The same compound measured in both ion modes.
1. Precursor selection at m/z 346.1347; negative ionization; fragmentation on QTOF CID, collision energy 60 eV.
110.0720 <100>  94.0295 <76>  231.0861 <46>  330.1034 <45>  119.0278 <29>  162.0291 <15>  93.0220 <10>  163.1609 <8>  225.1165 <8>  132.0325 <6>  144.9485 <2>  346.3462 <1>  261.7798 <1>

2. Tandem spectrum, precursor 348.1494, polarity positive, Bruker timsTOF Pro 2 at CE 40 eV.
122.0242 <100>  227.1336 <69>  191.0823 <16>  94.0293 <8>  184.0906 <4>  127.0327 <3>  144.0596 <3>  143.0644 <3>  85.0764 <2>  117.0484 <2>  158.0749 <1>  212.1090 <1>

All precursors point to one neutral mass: 347.1420 from 346.1347 as [M-H]-; 347.1421 from 348.1494 as [M+H]+.
Formula	C16H21N5O2S
Fragments	from the [M+H]+ precursor, 227.1336 C10H19N4S+, 191.0823 C10H11N2O2+, 184.0906 C8H14N3S+, 122.0242 C6H4NO2+, 94.0293 C5H4NO+
Smiles	CC(C)(C)c1nsc(N2CCN(C(=O)c3ccc(=O)[nH]c3)CC2)n1
